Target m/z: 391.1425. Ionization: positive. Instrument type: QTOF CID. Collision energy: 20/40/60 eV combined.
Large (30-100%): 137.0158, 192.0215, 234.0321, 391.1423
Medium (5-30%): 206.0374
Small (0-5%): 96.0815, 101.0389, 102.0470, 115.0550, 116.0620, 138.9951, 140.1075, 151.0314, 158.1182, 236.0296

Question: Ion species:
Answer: [M+H]+
Question: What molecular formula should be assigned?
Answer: C20H23ClN2O4
Question: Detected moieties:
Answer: carboxylic acid, amide, benzene ring, piperidine, aryl chloride
Question: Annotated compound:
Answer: 3-(1-{3-[5-(4-chlorophenyl)-1,3-oxazol-2-yl]propanoyl}piperidin-3-yl)propanoic acid
Question: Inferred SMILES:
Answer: c1cc(Cl)ccc1-c1cnc(CCC(=O)N2CCCC(CCC(=O)O)C2)o1
